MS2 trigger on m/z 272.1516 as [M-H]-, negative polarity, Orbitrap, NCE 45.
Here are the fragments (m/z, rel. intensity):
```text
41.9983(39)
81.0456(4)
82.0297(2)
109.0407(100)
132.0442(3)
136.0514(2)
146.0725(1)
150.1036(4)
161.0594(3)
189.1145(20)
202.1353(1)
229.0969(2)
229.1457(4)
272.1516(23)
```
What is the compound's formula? C14H19N5O
Give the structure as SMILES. Cc1cc(=O)[nH]c(CNc2cc(CC(C)C)ncn2)n1
